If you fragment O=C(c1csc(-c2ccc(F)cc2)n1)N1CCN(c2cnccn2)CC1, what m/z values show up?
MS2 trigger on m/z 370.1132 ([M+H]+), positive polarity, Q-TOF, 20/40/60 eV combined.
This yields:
HIGH	206.0084 [C10H5FNOS+], 370.1139 [C18H17FN5OS+]
MID	134.0408, 178.0130 [C9H5FNS+], 249.0502 [C12H10FN2OS+]
LOW	151.0018, 205.0239 [C10H6FN2S+], 224.0185 [C13H6NOS+], 327.0725 [C16H12FN4OS+]
CCS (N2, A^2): 181.6
